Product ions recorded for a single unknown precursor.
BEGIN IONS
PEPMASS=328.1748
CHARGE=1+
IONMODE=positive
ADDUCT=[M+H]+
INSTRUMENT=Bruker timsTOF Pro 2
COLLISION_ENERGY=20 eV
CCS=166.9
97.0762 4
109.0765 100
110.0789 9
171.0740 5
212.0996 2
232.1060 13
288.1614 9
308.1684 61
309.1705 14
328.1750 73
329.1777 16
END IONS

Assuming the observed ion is [M+H]+, M is 328.1748 - 1.0073 = 327.1675 Da.
Considering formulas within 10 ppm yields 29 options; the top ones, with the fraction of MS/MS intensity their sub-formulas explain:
C15H20F3N5 +1.4 ppm, 83%
C12H21F4N5O -2.1 ppm, 77%
C10H23F2N7OS +6.8 ppm, 84%
C12H24F3N5S -8.9 ppm, 78%
Rather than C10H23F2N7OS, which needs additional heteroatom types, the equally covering C15H20F3N5 is selected (+1.4 ppm, RDBE 7).
Here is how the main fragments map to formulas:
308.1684 C15H20F2N5+, loss of hydrogen fluoride (FH)
288.1614 C15H19FN5+, loss of F2H2
232.1060 C10H13F3N3+, loss of C5H8N2
171.0740 C8H9F2N2+, loss of C7H12FN3
109.0765 C6H9N2+, loss of C9H12F3N3
97.0762 C5H9N2+, loss of C10H12F3N3
Matched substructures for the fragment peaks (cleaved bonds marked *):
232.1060 *CNCC1CCc2nc(C(F)(F)F)cn2C1
109.0765 *Cc1cn(C)nc1C
97.0762 *c1cn(C)nc1C
The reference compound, Cc1nn(C)cc1CNCC1CCc2nc(C(F)(F)F)cn2C1, has the formula C15H20F3N5.
